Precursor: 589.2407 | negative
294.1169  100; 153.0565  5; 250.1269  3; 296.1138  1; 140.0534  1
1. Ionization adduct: [2M-H]-
2. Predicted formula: C15H21NO3S
3. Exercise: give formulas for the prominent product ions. 294.1169 C15H20NO3S-, 250.1269 C14H20NOS-, 153.0565 C8H9O3-
4. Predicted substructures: carboxylic acid; amide; thiophene
5. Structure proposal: O=C(C1CCCC(C(=O)O)C1)N(C)C(C)c1cccs1
6. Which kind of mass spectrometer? Bruker timsTOF Pro 2
7. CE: 20/40/60 eV combined
8. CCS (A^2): 252.8
